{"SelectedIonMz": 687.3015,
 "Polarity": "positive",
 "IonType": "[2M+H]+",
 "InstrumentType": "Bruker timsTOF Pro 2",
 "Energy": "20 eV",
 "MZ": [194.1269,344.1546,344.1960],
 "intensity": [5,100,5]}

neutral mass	343.1467
formula	C17H21N5OS
smiles	CC(C)(C)C(Cn1ccnc1)NC(=O)Nc1nc2ccccc2s1
name	1-(1,3-benzothiazol-2-yl)-3-[1-(1H-imidazol-1-yl)-3,3-dimethylbutan-2-yl]urea
